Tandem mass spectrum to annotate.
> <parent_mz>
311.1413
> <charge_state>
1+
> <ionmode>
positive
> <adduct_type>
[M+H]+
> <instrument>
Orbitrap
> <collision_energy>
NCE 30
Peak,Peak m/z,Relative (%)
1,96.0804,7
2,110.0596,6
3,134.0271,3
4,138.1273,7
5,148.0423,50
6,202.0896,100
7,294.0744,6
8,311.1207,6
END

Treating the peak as [M+H]+ leaves a neutral of 311.1413 - 1.0073 = 310.1340 Da.
Mass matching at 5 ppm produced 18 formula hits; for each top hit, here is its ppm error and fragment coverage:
C15H22N2O3S -3.5 ppm, 97%
C15H19FN2O4 +3.7 ppm, 97%
C13H16F2N6O -4.3 ppm, 97%
Tie-break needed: C15H22N2O3S = C15H19FN2O4 on fragment coverage. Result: C15H22N2O3S (-3.5 ppm, RDBE 6).
Proposed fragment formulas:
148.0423 C5H10NO2S+, loss of C10H13NO
134.0271 C4H8NO2S+, loss of C11H15NO
110.0596 C6H8NO+, loss of C9H15NO2S
96.0804 C6H10N+, loss of C9H13NO3S
Pieces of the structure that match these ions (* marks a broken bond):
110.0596 *C(=O)C1CCN(*)CC1
The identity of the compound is c1ccc(CN(C)C(=O)C2CCN(S(C)(=O)=O)CC2)cc1, formula C15H22N2O3S.
